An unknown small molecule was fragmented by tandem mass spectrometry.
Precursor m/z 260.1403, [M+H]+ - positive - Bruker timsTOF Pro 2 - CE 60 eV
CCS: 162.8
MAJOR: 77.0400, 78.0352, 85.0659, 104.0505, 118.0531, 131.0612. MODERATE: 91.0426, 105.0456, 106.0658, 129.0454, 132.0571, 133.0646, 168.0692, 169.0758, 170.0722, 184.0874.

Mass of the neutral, [M+H]+ basis: 260.1403 - 1.0073 = 259.1330 Da
13 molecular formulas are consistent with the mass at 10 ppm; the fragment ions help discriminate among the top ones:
C12H22NO3P -2.7 ppm, 54%
C14H17N3O2 +3.7 ppm, 100%
C7H14FN9O +9.6 ppm, 100%
Tied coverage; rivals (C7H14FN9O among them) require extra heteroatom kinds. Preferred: C14H17N3O2, +3.7 ppm, RDBE 8.
Assigned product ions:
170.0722 C10H8N3+, loss of C4H10O2
118.0531 C7H6N2+, loss of C7H12NO2
106.0658 C7H8N+, loss of C7H10N2O2
104.0505 C7H6N+, loss of C7H12N2O2
85.0659 C5H9O+, loss of C9H9N3O
78.0352 C5H4N+, loss of C9H14N2O2
77.0400 C6H5+, loss of C8H13N3O2
Cleavage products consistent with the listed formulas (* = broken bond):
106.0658 *c1ncccc1CC
104.0505 *c1ncccc1CC
85.0659 *C(OC)C1CC1
78.0352 *c1cccnc1*
Annotation: CCc1cccnc1-c1noc(C(OC)C2CC2)n1, C14H17N3O2
